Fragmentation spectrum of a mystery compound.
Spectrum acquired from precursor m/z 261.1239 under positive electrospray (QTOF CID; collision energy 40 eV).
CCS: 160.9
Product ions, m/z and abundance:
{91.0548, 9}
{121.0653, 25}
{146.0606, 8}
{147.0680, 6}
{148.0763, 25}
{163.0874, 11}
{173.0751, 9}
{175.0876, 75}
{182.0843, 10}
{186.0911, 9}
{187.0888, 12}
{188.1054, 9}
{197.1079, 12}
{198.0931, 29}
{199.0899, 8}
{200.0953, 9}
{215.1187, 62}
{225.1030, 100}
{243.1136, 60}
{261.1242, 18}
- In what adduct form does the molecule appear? [M+H]+
- Candidate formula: C14H16N2O3
- Give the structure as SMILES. Cc1cc(C)c2oc(N3CCC(C(=O)O)C3)nc2c1
